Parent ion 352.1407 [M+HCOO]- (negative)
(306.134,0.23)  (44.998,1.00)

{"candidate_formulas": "C17H25NS2 (-1.1 ppm), C16H21NO5 (+1.7 ppm), C9H18F5N5O (-2.1 ppm), C17H17N5O (-2.6 ppm); 12 CHNOPSFCl formulas within 5 ppm", "formula": "C16H21NO5", "precursor_ion": "C17H22NO7-", "fragments": "306.134 C16H20NO5-; 44.998 CHO2-", "neutral_losses": "CH2O2 (formic acid from the adduct) to 306.134", "groups": "amide, alcohol, benzene ring", "smiles": "O=C(NCC1(OCCO)CCCC1)c1ccc2c(c1)OCO2", "instrument": "Orbitrap ID-X", "collision_energy": "NCE 15%"}
